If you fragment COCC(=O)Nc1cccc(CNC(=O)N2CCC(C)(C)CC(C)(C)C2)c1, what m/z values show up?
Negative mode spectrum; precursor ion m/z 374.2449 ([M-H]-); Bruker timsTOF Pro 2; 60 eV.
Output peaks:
89.027; 2 <C6H3N-> / 92.050; 12 <C6H6N-> / 117.044; 8 <C7H5N2-> / 118.029; 4 <C7H4NO-> / 119.061; 15 <C7H7N2-> / 120.045; 3 <C7H6NO-> / 121.079; 3 / 132.045; 5 <C8H6NO-> / 147.057; 100 <C8H7N2O-> / 164.071; 22 <C9H10NO2-> / 191.081; 12 <C10H11N2O2-> / 219.077; 58 <C11H11N2O3->
